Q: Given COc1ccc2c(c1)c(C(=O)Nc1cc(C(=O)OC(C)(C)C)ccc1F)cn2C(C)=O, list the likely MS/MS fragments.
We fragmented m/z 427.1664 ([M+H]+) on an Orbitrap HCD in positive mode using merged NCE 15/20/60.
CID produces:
Strong (30-100%): [174.0551 [C10H8NO2+] / 371.1042 [C19H16FN2O5+]]
Medium (5-30%): [133.0520 / 148.0757 [C9H10NO+] / 329.0937 [C17H14FN2O4+]]
Weak (0-5%): [216.0653 [C12H10NO3+]]
